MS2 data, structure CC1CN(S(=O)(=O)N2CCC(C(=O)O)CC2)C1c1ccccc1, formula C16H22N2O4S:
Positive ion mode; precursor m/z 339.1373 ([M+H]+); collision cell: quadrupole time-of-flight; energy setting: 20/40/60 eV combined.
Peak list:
above 30% of base peak: 175.0550 221.0553
5-30%: 82.0669 [C5H8N+] 192.0325 [C6H10NO4S+]
below 5%: 124.0443 237.0841
